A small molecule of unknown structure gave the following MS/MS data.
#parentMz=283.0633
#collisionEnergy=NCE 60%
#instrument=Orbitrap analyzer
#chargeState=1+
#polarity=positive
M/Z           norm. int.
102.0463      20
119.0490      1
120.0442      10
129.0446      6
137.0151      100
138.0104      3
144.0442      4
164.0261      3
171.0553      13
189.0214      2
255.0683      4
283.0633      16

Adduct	[M+H]+
Neutral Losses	CO (carbon monoxide) to 255.0683
Formula	C16H11ClN2O
Smiles	Oc1ccc(-c2nccc(-c3ccc(Cl)cc3)n2)cc1
